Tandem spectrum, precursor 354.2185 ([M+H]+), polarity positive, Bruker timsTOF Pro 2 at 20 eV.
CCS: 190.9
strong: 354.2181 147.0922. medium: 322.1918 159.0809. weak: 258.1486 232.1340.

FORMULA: C21H27N3O2
SMILES: COC1CC(c2nc(C)c(C)[nH]2)N(C(=O)c2ccc(C)c3c2CCC3)C1
NAME: 2-[(2S,4R)-4-methoxy-1-(7-methyl-2,3-dihydro-1H-indene-4-carbonyl)pyrrolidin-2-yl]-4,5-dimethyl-1H-imidazole
